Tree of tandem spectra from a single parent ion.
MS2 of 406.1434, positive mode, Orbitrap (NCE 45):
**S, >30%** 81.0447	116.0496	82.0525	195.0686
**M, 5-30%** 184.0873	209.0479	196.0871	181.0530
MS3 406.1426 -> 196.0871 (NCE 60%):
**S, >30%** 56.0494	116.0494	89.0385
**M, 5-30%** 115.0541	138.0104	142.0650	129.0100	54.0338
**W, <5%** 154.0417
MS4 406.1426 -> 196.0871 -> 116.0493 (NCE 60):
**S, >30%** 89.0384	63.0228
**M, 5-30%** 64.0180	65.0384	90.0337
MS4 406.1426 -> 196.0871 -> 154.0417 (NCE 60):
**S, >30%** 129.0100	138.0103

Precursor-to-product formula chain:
C22H21ClN5O+ -(C10H11ClN2O)-> C12H10N3+ -(C4H4N2)-> C8H6N+
How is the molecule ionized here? [M+H]+
Molecular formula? C22H20ClN5O
2D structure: N#Cc1ccc(Cn2cncc2CN2CCN(c3cccc(Cl)c3)C(=O)C2)cc1
